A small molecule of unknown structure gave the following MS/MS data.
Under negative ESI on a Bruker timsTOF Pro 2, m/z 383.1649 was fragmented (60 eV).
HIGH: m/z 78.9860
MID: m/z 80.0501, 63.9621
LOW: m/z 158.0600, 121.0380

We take [M+HCOO]-, so the intact neutral weighs 383.1649 - 44.9982 = 338.1667 Da.
formula_candidates=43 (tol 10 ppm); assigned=C17H26N2O3S; error=+0.8 ppm; rdbe=6
The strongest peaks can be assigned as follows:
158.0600 C10H8NO-, loss of C8H19NO4S
80.0501 C5H6N-, loss of C13H21NO5S
78.9860 CH3O2S-, loss of C17H24N2O3
63.9621 O2S-, loss of C18H27N2O3
Annotated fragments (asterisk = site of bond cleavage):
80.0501 *NC(*)C1CCC1
78.9860 *S(C)(=O)=O
So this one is 1-[cyclobutyl(phenyl)methyl]-3-(4-methanesulfonylbutan-2-yl)urea, C17H26N2O3S, with SMILES CC(CCS(C)(=O)=O)NC(=O)NC(c1ccccc1)C1CCC1.
